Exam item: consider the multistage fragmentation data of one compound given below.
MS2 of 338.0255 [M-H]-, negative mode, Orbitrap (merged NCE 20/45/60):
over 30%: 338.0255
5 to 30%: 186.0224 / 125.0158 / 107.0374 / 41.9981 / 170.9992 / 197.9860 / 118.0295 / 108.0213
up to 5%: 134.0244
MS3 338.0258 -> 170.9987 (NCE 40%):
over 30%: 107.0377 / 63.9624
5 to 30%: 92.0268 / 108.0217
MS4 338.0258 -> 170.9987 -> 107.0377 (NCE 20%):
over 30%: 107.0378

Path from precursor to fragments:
C15H13ClNO4S- -(C9H8ClO)-> C6H5NO3S-
- What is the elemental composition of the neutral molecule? C15H14ClNO4S
- Proposed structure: COc1ccc(S(=O)(=O)NC(=O)Cc2ccc(Cl)cc2)cc1
